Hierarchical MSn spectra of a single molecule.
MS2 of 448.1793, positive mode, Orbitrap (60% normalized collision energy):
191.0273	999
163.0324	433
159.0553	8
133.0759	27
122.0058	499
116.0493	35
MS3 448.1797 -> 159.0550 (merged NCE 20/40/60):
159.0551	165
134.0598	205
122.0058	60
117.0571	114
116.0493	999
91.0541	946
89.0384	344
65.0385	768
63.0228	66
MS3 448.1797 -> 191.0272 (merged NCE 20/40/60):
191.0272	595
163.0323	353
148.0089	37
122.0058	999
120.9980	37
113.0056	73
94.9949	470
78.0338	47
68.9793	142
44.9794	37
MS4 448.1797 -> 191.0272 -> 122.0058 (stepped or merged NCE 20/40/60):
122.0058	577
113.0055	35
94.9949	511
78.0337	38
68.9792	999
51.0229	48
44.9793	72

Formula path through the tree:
C24H26N5O2S+ -(C15H19N3OS)-> C9H7N2O+
C24H26N5O2S+ -(C15H19N3O)-> C9H7N2OS+
What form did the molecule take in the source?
[M+H]+
From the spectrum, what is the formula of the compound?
C24H25N5O2S
2D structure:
Cc1ccccc1-c1noc(CC2CCCN(C(=O)c3cc(-c4cccs4)nn3C)C2)n1
